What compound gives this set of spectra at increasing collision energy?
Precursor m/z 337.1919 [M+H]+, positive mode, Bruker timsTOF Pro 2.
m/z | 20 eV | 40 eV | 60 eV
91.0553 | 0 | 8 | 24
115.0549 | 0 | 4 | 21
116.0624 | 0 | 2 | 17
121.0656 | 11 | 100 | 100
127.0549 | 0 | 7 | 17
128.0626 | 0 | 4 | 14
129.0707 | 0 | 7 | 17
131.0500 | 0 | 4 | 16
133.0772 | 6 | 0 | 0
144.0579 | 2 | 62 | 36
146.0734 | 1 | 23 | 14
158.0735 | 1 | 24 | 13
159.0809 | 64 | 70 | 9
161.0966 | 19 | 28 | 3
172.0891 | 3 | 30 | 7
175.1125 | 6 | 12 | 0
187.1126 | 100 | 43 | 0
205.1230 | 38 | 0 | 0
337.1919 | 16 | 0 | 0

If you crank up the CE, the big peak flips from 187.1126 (C13H15O+) to 121.0656 (C8H9O+).
{"fragments": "205.1230 C13H17O2+, 187.1126 C13H15O+, 175.1125 C12H15O+, 172.0891 C12H12O+, 161.0966 C11H13O+, 159.0809 C11H11O+, 158.0735 C11H10O+, 146.0734 C10H10O+", "formula": "C21H24N2O2", "name": "4-[({[4-(4-methoxyphenyl)oxan-4-yl]methyl}amino)methyl]benzonitrile", "smiles": "COc1ccc(C2(CNCc3ccc(C#N)cc3)CCOCC2)cc1"}
